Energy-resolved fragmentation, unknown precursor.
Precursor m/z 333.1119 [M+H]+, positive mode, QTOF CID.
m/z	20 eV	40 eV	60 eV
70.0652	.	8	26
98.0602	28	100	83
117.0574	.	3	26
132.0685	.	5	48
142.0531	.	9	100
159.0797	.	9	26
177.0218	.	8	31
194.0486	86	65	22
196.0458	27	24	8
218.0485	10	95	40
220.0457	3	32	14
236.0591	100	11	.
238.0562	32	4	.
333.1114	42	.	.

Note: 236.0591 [C11H11ClN3O+] is the top peak at low CE, replaced by 142.0531 [C9H6N2+] once the energy is high.
Which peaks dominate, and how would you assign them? 236.0591 C11H11ClN3O+, 218.0485 C11H9ClN3+, 194.0486 C9H9ClN3+, 177.0218 C9H6ClN2+, 142.0531 C9H6N2+, 98.0602 C5H8NO+, 70.0652 C4H8N+
Molecular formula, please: C16H17ClN4O2
Which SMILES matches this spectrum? O=C(CC1CCCC(=O)N1)Nc1ccn(-c2ccc(Cl)cc2)n1
Name: N-[1-(4-chlorophenyl)-1H-pyrazol-3-yl]-2-(6-oxopiperidin-2-yl)acetamide
